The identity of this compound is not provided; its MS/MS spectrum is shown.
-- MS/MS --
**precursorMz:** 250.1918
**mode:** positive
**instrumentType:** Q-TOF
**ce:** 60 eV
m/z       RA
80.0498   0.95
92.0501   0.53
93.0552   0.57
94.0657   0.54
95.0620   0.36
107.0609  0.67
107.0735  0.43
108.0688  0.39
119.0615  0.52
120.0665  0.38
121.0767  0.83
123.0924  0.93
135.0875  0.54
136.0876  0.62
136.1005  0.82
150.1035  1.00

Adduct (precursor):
[M+H]+
Identify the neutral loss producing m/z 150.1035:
C6H12O
Based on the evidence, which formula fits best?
C14H23N3O
Groups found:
amide; aniline nitrogen; pyridine
What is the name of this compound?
N-{[2-(dimethylamino)pyridin-4-yl]methyl}-2-ethylbutanamide
In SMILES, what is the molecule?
N(Cc1ccnc(N(C)C)c1)C(=O)C(CC)CC
